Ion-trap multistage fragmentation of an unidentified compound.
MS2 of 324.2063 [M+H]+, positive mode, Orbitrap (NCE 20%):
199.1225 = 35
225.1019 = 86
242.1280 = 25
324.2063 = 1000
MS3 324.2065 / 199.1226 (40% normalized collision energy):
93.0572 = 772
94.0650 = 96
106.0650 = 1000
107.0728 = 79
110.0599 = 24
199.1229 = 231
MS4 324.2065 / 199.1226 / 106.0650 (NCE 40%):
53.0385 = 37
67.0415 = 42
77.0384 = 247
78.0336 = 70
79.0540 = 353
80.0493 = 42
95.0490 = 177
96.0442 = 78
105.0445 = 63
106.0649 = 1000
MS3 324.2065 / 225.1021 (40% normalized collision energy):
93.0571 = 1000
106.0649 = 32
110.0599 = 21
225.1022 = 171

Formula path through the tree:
C20H26N3O+, minus C7H11NO gives C13H15N2+, minus C6H7N gives C7H8N+
C20H26N3O+, minus C6H13N gives C14H13N2O+
Which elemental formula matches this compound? C20H25N3O
In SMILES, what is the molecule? O=C(Nc1cccc(CCc2ccccn2)c1)NC1CCCCC1
Putative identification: N-cyclohexyl-N'-{3-[2-(2-pyridinyl)ethyl]phenyl}urea
